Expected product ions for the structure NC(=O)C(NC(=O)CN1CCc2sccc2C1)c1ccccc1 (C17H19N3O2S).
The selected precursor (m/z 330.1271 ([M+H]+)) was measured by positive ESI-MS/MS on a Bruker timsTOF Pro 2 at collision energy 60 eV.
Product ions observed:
(77.0388,4)(C6H5+)  (79.0545,13)(C6H7+)  (91.0544,100)(C7H7+)  (97.0108,4)(C5H5S+)  (104.0499,4)(C7H6N+)
(106.0653,53)(C7H8N+)  (111.0267,6)(C6H7S+)  (118.0655,64)(C8H8N+)  (123.0265,15)(C7H7S+)  (125.0415,7)(C7H9S+)
(130.0535,2)(C8H6N2+)  (131.0610,4)(C8H7N2+)  (132.0669,2)(C8H8N2+)  (134.0602,5)(C8H8NO+)  (145.0761,13)(C9H9N2+)
(146.0835,13)(C9H10N2+)  (152.0530,51)(C8H10NS+)  (173.0708,5)(C10H9N2O+)
CCS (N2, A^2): 182.9
